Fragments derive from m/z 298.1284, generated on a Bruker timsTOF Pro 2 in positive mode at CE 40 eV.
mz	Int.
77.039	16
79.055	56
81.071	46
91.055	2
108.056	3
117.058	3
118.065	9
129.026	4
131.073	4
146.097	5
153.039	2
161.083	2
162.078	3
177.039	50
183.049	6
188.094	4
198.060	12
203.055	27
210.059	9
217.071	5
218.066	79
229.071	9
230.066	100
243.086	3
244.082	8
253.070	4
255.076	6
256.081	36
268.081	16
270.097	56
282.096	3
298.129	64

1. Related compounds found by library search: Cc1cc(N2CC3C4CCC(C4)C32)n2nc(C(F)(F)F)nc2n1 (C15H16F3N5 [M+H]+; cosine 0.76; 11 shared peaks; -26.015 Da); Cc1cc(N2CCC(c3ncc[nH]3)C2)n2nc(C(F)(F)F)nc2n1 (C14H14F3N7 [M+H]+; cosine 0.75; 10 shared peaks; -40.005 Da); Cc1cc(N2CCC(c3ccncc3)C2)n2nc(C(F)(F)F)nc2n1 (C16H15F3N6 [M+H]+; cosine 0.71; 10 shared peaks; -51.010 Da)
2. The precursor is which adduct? [M+H]+
3. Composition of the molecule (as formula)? C13H14F3N5
4. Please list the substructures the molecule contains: piperidine; pyrimidine; trifluoromethyl
5. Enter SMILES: c1(N2CCCC3CC32)cc(C)nc2nc(C(F)(F)F)nn12
